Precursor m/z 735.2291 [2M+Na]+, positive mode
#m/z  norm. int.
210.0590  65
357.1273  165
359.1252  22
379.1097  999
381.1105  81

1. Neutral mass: 356.1195
2. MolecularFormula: C19H20N2O3S
3. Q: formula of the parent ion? C38H40N4NaO6S2+
4. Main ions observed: 210.0590 C10H12NO2S+
5. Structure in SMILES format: O=C(C1CCCN1S(=O)(=O)c1ccccc1)N1CCc2ccccc21
6. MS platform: Bruker timsTOF Pro 2
7. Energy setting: 40 eV
8. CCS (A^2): 259.1
